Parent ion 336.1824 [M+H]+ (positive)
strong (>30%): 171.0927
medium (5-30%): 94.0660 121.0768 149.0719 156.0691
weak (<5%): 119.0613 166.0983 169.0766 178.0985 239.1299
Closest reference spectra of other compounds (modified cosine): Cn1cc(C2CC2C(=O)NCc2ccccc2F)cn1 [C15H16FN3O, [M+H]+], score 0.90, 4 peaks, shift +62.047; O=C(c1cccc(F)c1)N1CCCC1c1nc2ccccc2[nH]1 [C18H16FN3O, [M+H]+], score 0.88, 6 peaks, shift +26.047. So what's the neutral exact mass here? 335.1746. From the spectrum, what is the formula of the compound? C19H21N5O. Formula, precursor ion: C19H22N5O+. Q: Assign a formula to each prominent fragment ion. 171.0927 C11H11N2+; 169.0766 C11H9N2+; 156.0691 C10H8N2+; 149.0719 C8H9N2O+; 121.0768 C7H9N2+; 119.0613 C7H7N2+. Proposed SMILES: N1(C(=O)c2ccnc(NCC)c2)CCCC1c1nc2ccccc2[nH]1. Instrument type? Bruker timsTOF Pro 2. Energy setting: 40 eV. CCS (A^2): 188.6.
